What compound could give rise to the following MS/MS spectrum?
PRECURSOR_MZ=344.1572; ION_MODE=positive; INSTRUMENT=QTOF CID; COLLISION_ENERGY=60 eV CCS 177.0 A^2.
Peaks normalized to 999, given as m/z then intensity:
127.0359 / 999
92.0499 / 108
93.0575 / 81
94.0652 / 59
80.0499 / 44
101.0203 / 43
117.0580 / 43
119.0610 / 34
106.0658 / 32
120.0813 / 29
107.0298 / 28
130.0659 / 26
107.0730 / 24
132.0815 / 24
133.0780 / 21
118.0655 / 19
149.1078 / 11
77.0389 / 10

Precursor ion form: [M+H]+. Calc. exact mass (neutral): 343.1496. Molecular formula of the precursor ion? C19H20F2N3O+. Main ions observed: 127.0359 C7H5F2+; 94.0652 C6H8N+; 93.0575 C6H7N+; 92.0499 C6H6N+; 80.0499 C5H6N+. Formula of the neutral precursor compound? C19H19F2N3O. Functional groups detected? lactam, secondary amine, benzene ring, pyridine, aryl fluoride. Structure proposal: O=C1CC(NCc2cccc(F)c2F)C(c2cccnc2)N1C1CC1. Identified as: (4R,5S)-1-cyclopropyl-4-{[(2,3-difluorophenyl)methyl]amino}-5-(pyridin-3-yl)pyrrolidin-2-one.
